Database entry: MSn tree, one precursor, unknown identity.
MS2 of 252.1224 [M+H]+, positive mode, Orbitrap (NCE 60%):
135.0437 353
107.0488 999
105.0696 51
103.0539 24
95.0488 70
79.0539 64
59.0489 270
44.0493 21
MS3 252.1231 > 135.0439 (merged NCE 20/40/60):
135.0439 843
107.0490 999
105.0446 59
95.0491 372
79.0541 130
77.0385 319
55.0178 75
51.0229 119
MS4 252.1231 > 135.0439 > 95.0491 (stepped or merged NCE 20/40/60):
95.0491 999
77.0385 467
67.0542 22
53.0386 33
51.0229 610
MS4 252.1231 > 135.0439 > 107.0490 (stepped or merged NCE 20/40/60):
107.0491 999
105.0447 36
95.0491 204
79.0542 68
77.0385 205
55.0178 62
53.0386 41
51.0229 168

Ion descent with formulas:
C13H18NO4+ -(C5H11NO2)-> C8H7O2+ -(C2O)-> C6H7O+
C13H18NO4+ -(C5H11NO2)-> C8H7O2+ -(CO)-> C7H7O+
- Elemental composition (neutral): C13H17NO4
- Predicted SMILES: COC(C)C(=O)N(C)Cc1ccc(C(=O)O)cc1
